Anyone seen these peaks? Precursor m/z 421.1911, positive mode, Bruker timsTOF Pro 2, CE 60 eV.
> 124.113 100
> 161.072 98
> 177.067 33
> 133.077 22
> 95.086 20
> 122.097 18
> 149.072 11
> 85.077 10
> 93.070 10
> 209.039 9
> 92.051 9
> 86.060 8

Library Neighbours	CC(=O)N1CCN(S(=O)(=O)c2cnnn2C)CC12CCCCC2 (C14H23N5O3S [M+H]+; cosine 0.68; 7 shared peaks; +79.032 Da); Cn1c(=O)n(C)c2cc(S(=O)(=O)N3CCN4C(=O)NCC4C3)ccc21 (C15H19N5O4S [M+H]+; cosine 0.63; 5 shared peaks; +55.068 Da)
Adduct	[M+H]+
Formula	C20H28N4O4S
Fragments	161.072 C9H9N2O+; 133.077 C8H9N2+; 124.113 C8H14N+
Smiles	CC(=O)N1CCN(S(=O)(=O)c2ccc3c(c2)n(C)c(=O)n3C)CC12CCCCC2
Name	5-({1-acetyl-1,4-diazaspiro[5.5]undecan-4-yl}sulfonyl)-1,3-dimethyl-2,3-dihydro-1H-1,3-benzodiazol-2-one
